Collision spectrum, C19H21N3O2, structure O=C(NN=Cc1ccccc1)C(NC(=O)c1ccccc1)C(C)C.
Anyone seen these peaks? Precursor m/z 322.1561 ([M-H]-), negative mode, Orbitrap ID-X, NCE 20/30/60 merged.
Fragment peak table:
# Mass	Int.
322.1551	0.69
219.1131	0.29
202.0865	0.47
119.0609	1.00
117.0453	0.10
116.0500	0.06
91.0547	0.38
89.0391	0.03
41.9980	0.08
